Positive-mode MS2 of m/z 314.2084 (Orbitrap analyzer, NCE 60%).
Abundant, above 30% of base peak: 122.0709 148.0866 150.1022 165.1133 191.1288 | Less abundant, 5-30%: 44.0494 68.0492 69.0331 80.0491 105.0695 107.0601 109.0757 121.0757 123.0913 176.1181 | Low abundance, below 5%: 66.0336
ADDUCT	[M+H]+
NEUTRAL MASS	313.2015
PRECURSOR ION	C16H24N7+
FRAGMENTS	191.1288 C10H15N4+, 176.1181 C10H14N3+, 165.1133 C8H13N4+, 150.1022 C8H12N3+, 148.0866 C8H10N3+, 122.0709 C6H8N3+, 109.0757 C6H9N2+, 107.0601 C6H7N2+
FORMULA	C16H23N7
RDBE	9
GROUPS	piperazine, pyrimidine
SMILES	Cc1cc(N2CCN(c3ccc(N(C)C)nn3)CC2)nc(C)n1
